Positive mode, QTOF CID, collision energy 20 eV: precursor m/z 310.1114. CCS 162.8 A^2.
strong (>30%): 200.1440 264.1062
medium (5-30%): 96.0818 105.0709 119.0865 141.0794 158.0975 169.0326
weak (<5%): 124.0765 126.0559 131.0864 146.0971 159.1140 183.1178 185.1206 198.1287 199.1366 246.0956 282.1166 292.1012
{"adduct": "[M+H]+", "neutral_losses": "CH2O2 (formic acid (or H2O + CO)) to 264.1062", "formula": "C15H19NO4S", "groups": "carboxylic acid, sulfonamide, benzene ring, piperidine", "smiles": "Cc1ccc(S(=O)(=O)N2CCCC3CC32C(=O)O)c(C)c1", "name": "rac-(1R,6S)-2-(2,4-dimethylbenzenesulfonyl)-2-azabicyclo[4.1.0]heptane-1-carboxylic acid"}
